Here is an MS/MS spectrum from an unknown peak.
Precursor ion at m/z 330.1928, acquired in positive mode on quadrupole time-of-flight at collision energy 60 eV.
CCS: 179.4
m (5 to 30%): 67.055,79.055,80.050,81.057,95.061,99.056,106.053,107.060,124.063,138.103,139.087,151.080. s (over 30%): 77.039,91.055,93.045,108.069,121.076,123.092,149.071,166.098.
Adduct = [M+H]+
Neutral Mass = 329.1852
Precursor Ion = C17H24N5O2+
Fragments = 121.076 C7H9N2+; 108.069 C6H8N2+; 77.039 C6H5+
Formula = C17H23N5O2
Rdbe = 9
Groups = amide
Smiles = CCc1cc(C(=O)NC2CCC(Cc3nnc(C)o3)C2)c(C)nn1
Name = 6-ethyl-3-methyl-N-[(1S,3R)-3-[(5-methyl-1,3,4-oxadiazol-2-yl)methyl]cyclopentyl]pyridazine-4-carboxamide
